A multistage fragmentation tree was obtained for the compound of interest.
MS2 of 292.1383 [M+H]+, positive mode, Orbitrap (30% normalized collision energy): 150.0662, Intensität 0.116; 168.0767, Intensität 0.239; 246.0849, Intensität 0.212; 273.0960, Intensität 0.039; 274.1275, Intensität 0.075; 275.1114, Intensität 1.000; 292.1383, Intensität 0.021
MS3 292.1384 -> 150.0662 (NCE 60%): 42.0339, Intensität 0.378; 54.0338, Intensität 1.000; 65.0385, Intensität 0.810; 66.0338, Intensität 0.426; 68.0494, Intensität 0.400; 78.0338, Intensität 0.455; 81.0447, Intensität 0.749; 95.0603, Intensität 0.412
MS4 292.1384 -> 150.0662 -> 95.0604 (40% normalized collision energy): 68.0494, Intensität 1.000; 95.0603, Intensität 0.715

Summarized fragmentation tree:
C11H17F3N5O+ -(C4H9F3N2)-> C7H8N3O+ -(C2HNO)-> C5H7N2+
formula	C11H16F3N5O
smiles	NCCC(NC(=O)c1n[nH]c2c1CNCC2)C(F)(F)F
